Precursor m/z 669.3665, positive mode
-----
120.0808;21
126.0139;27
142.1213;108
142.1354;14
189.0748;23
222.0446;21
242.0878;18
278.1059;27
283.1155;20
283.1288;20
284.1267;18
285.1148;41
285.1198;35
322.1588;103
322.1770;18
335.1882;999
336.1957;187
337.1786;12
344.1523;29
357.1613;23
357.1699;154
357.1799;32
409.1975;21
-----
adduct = [2M+H]+
formula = C20H22N4O
precursor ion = C40H45N8O2+
fragments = 335.1882 C20H23N4O+; 285.1148 C18H13N4+
name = N-[3-(3,5-dimethyl-1H-pyrazol-1-yl)phenyl]-3-(pyridin-4-yl)butanamide
smiles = Cc1cc(C)n(-c2cccc(NC(=O)CC(C)c3ccncc3)c2)n1
instrument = Bruker timsTOF Pro 2
collision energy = 20/40/60 eV combined
